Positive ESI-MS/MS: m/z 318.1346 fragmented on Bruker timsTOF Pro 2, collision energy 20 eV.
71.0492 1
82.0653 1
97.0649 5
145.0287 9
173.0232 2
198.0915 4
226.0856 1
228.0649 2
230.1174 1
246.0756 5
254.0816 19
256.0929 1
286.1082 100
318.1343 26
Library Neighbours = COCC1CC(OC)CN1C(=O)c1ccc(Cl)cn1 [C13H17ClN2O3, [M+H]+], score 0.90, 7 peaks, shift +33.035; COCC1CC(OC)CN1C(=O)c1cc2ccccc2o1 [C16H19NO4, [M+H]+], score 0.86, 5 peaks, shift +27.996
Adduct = [M+H]+
Formula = C17H19NO5
Precursor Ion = C17H20NO5+
Smiles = COCC1CC(OC)CN1C(=O)c1cc2ccccc2c(=O)o1
